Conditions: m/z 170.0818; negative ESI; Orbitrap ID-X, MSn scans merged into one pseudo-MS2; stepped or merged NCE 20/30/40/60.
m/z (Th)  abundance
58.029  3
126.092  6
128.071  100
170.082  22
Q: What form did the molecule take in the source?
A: [M-H]-
Q: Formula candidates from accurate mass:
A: C8H13NO3 (-2.7 ppm)
Q: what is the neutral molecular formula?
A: C8H13NO3
Q: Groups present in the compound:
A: carboxylic acid; amide
Q: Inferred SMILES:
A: CC(=O)NC1(C(=O)O)CCCC1
Q: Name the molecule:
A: 1-acetamidocyclopentane-1-carboxylic acid
